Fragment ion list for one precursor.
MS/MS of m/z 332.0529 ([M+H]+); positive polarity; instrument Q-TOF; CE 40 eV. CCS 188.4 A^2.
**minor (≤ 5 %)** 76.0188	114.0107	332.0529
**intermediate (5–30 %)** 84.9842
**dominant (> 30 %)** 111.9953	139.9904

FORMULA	C12H9ClF3N5O
GROUPS	amide, pyridine, trifluoromethyl, aryl chloride
SMILES	O=C(c1ccncc1Cl)N1CCn2c(nnc2C(F)(F)F)C1
